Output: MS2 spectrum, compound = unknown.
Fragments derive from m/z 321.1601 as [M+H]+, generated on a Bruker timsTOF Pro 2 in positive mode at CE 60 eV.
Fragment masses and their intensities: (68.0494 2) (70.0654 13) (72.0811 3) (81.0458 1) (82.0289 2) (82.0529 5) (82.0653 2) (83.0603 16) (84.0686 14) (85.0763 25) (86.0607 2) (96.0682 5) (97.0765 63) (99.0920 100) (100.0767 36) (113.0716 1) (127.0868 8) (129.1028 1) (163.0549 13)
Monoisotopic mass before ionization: 320.1518
Ion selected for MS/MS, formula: C12H25N4O4S+
Peak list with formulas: 100.0767 C5H10NO+, 99.0920 C5H11N2+, 97.0765 C5H9N2+, 85.0763 C4H9N2+, 83.0603 C4H7N2+
Which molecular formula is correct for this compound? C12H24N4O4S
Double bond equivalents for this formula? 3
Annotation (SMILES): O=S(=O)(N1CCOCC1)N1CCN(CC(=O)NCC)CC1
